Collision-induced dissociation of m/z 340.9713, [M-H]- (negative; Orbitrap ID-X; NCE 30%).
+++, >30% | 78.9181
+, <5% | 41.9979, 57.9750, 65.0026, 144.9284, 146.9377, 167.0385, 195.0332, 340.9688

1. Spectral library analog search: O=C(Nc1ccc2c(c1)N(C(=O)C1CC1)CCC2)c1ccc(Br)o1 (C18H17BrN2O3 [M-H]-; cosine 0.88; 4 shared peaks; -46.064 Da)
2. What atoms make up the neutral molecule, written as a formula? C11H11BrN4O2S
3. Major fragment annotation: 41.9979 CNO-
4. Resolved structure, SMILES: Cc1nnc(N2CC(NC(=O)c3ccc(Br)o3)C2)s1
